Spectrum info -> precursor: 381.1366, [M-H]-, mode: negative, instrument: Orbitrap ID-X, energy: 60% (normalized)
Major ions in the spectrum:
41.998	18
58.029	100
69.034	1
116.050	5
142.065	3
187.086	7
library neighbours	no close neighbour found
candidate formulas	C18H21F3N4S (-0.1 ppm), C22H23ClN2O2 (-2.4 ppm), C13H25ClFN6O2P (-2.7 ppm), C20H22ClF3N2 (+4.0 ppm), C18H24FN2O4P (-5.0 ppm); 57 CHNOPSFCl formulas within 5 ppm
formula	C22H23ClN2O2
diagnostic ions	41.998 = cyanate
rdbe	12
groups	amide, alcohol, benzene ring, indole, piperidine, aryl chloride
smiles	O=C(CCc1c[nH]c2ccccc12)N1CCC(O)(c2ccc(Cl)cc2)CC1
